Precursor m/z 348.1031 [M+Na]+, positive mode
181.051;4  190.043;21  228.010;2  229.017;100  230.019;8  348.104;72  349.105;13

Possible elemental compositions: C19H19NO2S (+0.7 ppm), C11H15F4N5O2 (-7.1 ppm), C10H18F2N5O3P (+7.2 ppm), C6H19Cl2F2N9 (+9.3 ppm); 50 CHNOPSFCl formulas within 10 ppm
Based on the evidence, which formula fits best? C19H19NO2S
For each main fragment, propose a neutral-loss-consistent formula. 229.017 C10H8NNaO2S+; 190.043 C9H11NaOS+; 181.051 C10H8NNaO+
How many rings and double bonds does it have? 11
Q: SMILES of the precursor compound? Cc1cc(C)cc(CS(=O)Cc2coc(-c3ccccc3)n2)c1
Instrument: Bruker timsTOF Pro 2
CE: 20 eV
Collision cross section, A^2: 179.2
